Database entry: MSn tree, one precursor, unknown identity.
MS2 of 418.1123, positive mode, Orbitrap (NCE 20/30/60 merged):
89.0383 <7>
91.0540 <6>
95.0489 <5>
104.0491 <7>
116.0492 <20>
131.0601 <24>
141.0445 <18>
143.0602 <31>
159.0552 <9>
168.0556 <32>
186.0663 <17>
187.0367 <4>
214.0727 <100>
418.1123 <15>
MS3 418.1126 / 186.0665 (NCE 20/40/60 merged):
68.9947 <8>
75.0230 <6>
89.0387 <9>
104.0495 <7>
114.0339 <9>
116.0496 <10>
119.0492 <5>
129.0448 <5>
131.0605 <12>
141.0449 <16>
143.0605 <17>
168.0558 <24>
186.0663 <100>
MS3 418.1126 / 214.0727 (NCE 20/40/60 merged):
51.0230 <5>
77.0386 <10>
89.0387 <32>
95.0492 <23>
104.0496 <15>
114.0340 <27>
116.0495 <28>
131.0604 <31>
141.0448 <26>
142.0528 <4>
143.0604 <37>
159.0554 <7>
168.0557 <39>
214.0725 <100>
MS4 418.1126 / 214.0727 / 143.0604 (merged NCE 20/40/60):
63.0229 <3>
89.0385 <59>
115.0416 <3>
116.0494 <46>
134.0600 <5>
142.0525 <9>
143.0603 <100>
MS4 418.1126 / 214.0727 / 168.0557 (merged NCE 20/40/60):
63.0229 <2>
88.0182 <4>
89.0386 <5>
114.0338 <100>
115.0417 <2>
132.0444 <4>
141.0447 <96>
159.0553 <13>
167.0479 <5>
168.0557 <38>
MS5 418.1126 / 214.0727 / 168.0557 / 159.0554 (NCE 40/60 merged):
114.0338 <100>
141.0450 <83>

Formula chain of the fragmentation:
C19H15F3N5O3+, minus C9H7F3O2 gives C10H8N5O+, minus H2N2O gives C10H6N3+
Note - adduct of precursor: [M+H]+
Which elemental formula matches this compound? C19H14F3N5O3
Identify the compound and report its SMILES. O=c1c2nnn(-c3ccccc3)c2ncn1CC(O)c1ccc(OC(F)(F)F)cc1
